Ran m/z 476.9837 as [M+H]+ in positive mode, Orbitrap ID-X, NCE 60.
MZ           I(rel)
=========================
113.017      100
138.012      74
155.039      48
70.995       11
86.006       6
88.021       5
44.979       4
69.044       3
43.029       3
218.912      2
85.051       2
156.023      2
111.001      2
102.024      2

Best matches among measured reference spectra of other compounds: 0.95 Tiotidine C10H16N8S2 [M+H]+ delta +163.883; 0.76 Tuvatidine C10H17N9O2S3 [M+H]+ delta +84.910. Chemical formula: C14H17BrN6O2S3. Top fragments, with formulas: 155.039 C5H7N4S+, 138.012 C5H4N3S+, 113.017 C4H5N2S+. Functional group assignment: sulfonamide, guanidine, thioether, benzene ring, thiazole, aryl bromide. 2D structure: NC(N)=Nc1nc(CSCCN=CNS(=O)(=O)c2ccc(Br)cc2)cs1. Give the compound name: Ebrotidine.
